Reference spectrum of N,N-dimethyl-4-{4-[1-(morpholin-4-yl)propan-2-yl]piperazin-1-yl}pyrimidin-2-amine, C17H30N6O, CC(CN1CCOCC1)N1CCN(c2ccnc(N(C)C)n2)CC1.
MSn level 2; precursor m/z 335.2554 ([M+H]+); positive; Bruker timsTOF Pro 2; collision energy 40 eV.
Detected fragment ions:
30-100%: 128.1076 [C7H14NO+]; 165.1140 [C8H13N4+]; 191.1298 [C10H15N4+]
5-30%: 84.0808 [C5H10N+]; 205.1430 [C11H17N4+]; 248.1876 [C13H22N5+]
